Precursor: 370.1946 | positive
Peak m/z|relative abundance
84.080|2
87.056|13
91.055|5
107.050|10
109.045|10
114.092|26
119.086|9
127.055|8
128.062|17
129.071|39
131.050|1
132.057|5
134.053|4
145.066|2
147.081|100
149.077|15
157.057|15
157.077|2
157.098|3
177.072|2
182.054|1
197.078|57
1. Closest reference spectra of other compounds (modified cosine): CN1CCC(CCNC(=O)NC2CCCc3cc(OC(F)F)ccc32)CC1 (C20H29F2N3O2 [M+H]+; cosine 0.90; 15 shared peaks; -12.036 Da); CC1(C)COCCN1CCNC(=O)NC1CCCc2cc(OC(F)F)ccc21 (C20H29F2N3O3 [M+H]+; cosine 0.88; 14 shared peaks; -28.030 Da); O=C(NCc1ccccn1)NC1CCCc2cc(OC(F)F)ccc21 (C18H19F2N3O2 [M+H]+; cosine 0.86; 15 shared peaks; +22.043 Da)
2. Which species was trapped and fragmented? [M+H]+
3. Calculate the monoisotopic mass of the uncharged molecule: 369.1864
4. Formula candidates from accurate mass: C13H29ClFN7S (-1.2 ppm), C18H25F2N3O3 (+2.5 ppm), C13H26ClF2N7O (+4.8 ppm), C26H24FN (-5.3 ppm); 50 CHNOPSFCl formulas within 10 ppm
5. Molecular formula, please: C18H25F2N3O3
6. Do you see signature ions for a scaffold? 91.055 = benzyl/tropylium
7. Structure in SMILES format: O=C(NCCN1CCOCC1)NC1CCCc2cc(OC(F)F)ccc21
8. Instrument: Bruker timsTOF Pro 2
9. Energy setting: 60 eV
10. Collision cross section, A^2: 187.5
